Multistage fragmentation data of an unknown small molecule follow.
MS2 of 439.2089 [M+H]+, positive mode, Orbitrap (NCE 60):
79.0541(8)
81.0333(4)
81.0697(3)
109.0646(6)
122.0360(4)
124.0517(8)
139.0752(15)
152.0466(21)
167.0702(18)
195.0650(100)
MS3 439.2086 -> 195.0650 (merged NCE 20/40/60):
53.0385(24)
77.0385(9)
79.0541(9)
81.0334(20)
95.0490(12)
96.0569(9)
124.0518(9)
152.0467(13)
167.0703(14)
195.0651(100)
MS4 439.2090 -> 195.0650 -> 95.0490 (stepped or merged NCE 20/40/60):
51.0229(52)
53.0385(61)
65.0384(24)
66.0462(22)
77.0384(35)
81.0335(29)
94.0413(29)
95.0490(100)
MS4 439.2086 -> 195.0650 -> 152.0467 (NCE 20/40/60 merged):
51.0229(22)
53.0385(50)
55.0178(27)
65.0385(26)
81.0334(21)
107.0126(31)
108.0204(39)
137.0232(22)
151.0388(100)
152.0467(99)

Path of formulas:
C22H27N6O4+ -(C12H16N6)-> C10H11O4+ -(C4H4O3)-> C6H7O+
C22H27N6O4+ -(C12H16N6)-> C10H11O4+ -(C2H3O)-> C8H8O3+
Question: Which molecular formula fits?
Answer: C22H26N6O4
Question: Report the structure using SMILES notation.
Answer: COc1cc(C(=O)N2CC3CN(c4ncnc5c4ncn5C)CC3C2)cc(OC)c1OC
